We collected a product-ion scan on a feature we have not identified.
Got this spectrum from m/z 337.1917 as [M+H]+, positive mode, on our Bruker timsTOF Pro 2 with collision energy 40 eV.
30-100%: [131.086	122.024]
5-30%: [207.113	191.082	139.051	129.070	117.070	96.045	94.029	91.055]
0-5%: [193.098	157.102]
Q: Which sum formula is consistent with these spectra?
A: C21H24N2O2
Q: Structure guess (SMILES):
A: O=C(c1cc[nH]c(=O)c1)N1CCCC1CC1CCCc2ccccc21
Q: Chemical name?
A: 4-{2-[(1,2,3,4-tetrahydronaphthalen-1-yl)methyl]pyrrolidine-1-carbonyl}-1,2-dihydropyridin-2-one
